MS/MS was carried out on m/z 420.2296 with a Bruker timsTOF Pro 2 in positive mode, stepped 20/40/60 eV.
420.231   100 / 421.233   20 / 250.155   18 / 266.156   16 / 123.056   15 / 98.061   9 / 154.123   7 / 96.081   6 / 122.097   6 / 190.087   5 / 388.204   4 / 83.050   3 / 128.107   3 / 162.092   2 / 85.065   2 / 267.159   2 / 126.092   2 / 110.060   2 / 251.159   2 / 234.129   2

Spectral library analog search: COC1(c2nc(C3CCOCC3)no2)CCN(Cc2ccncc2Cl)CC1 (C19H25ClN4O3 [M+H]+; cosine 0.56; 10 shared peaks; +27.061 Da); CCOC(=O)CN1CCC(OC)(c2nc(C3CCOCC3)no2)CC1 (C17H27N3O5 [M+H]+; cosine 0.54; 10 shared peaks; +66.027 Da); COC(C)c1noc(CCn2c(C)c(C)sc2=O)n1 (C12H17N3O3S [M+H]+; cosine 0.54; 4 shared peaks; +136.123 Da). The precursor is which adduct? [M+H]+. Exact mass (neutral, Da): 419.2220. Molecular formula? C22H30FN3O4. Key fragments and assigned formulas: 266.156 C15H21FNO2+, 250.155 C13H20N3O2+, 190.087 C11H12NO2+, 154.123 C9H16NO+, 123.056 C6H7N2O+, 122.097 C8H12N+, 98.061 C5H8NO+, 96.081 C6H10N+. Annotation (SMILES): COC1(c2nc(C3CCOCC3)no2)CCN(CCCOc2ccc(F)cc2)CC1.
